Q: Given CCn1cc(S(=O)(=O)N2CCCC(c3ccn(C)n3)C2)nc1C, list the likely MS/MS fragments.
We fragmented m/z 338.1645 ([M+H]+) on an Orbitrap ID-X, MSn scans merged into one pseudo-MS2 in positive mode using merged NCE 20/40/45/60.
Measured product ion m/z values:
# LARGE, >30%
338.1641,228.0801,95.0602
# MEDIUM, 5-30%
191.0484,149.1072,164.1182,56.0494,109.0758,135.0915,55.0416
# SMALL, <5%
57.0571,94.0650
